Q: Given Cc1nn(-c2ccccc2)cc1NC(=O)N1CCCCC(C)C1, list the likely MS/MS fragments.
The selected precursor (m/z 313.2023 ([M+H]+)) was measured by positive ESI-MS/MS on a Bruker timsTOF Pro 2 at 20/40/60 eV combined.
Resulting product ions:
{77.039, 3%}|{93.058, 2%}|{97.040, 3%}|{104.050, 3%}|{114.128, 11%}|{128.050, 3%}|{130.065, 10%}|{131.062, 6%}|
{140.108, 4%}|{145.077, 3%}|{155.061, 2%}|{157.077, 15%}|{158.084, 7%}|{172.088, 5%}|{182.072, 3%}|{200.083, 100%}|
{313.203, 76%}
CCS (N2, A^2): 183.8
